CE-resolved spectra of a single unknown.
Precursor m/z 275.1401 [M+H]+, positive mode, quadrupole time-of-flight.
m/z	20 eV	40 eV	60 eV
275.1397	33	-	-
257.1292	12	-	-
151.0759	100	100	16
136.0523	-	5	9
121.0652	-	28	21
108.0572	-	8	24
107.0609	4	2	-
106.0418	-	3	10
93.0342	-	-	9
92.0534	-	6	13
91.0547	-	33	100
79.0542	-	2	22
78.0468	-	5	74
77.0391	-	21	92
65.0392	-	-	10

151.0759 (C9H11O2+) dominates at low energy and 91.0547 (C7H7+) at high energy.
fragments: 257.1292 C15H17N2O2+, 151.0759 C9H11O2+, 121.0652 C8H9O+, 108.0572 C7H8O+, 91.0547 C7H7+, 79.0542 C6H7+, 78.0468 C6H6+, 77.0391 C6H5+
formula: C15H18N2O3
smiles: COc1cc(CNc2ncccc2CO)cc(OC)c1
